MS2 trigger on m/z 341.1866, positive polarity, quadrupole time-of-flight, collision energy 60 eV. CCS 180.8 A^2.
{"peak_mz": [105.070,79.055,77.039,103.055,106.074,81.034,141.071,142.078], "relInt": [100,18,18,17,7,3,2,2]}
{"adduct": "[M+H]+", "fragments": "105.070 C8H9+, 103.055 C8H7+, 81.034 C5H5O+, 79.055 C6H7+, 77.039 C6H5+", "diagnostic_ions": "77.039 = phenyl", "formula": "C20H24N2O3", "rdbe": "10", "groups": "amide; lactam; benzene ring; furan", "smiles": "CCN(Cc1ccoc1)C(=O)C1CCC(=O)N1Cc1ccc(C)cc1"}
